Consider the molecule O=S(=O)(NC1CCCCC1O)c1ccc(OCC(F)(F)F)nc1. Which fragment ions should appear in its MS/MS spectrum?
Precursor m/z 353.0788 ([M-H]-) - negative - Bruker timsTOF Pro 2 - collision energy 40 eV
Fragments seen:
+++ (above 30% of base peak)	255.006
++ (5-30%)	157.991 / 171.994 / 176.032 / 239.994 / 353.078
+ (below 5%)	108.032 / 109.017
Collision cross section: 178.1
